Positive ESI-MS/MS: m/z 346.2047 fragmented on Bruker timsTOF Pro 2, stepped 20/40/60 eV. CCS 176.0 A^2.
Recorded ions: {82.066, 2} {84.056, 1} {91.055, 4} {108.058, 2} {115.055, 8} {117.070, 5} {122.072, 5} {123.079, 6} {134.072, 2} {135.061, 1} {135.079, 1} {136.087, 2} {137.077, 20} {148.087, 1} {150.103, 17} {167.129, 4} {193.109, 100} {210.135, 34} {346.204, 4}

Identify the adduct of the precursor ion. [M+H]+. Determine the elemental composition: C18H24FN5O. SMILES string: Cc1ccc(C(C)NC(=O)N2CCC(c3nncn3C)CC2)cc1F.
